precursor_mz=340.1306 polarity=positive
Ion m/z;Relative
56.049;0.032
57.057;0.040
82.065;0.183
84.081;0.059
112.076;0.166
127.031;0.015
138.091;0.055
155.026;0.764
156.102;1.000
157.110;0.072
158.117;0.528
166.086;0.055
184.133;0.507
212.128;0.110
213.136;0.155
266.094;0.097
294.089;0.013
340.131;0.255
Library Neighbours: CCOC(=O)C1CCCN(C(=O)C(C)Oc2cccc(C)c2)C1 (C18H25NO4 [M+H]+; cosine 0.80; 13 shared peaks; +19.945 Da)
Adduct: [M+H]+
Candidate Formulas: C15H18FN3O5 (+0.8 ppm), C17H22ClNO4 (-1.2 ppm), C12H23Cl2N5O2 (+1.3 ppm), C16H22FN3S2 (-1.8 ppm); 31 CHNOPSFCl formulas within 5 ppm
Formula: C17H22ClNO4
Fragments: 213.136 C11H19NO3+; 212.128 C11H18NO3+; 184.133 C10H18NO2+; 158.117 C8H16NO2+; 156.102 C8H14NO2+; 155.026 C8H8ClO+; 112.076 C6H10NO+; 82.065 C5H8N+
Diagnostic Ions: 84.081 = tetrahydropyridinium (piperidine type)
Groups: ester, amide, benzene ring, piperidine, aryl chloride
Smiles: CCOC(=O)C1CCN(C(=O)C(C)Oc2cccc(Cl)c2)CC1
Instrument: Orbitrap ID-X
Collision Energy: 30% (normalized)
